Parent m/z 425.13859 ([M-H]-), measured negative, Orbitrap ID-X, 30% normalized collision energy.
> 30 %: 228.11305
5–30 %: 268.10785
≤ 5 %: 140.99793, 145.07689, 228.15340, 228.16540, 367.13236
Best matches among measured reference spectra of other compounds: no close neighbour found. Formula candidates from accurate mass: C22H23ClN4O3 (0.0 ppm), C13H25ClFN8O3P (-0.3 ppm), C20H24F6OS (+1.6 ppm), C12H20F6N6O4 (+2.0 ppm), C12H23FN8O6S (+3.1 ppm); 111 CHNOPSFCl formulas within 5 ppm. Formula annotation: C22H23ClN4O3. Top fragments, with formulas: 268.10785 C15H14N3O2-. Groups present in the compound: amide, methoxy, aniline nitrogen, benzene ring, pyrimidine, aryl chloride. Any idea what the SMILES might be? COc1ccc(NC(=O)Cn2c(Nc3cc(C)cc(C)c3)nc(C)cc2=O)cc1Cl.
